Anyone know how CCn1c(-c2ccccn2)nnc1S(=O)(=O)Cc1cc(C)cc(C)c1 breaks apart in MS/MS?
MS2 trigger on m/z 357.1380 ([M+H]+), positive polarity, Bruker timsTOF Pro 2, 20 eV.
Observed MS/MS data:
x=293.177 rel=100; x=119.086 rel=34; x=265.146 rel=32; x=357.139 rel=11; x=133.077 rel=3
